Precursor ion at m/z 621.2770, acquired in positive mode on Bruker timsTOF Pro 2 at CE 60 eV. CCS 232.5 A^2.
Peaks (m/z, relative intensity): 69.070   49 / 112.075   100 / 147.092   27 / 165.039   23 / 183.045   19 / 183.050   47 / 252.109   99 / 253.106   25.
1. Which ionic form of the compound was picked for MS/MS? [2M+H]+
2. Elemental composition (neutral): C15H22N2O3S
3. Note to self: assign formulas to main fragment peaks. 112.075 C6H10NO+; 69.070 C5H9+
4. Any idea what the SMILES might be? CC(C)c1ccc(S(=O)(=O)NC2(CC(N)=O)CCC2)cc1
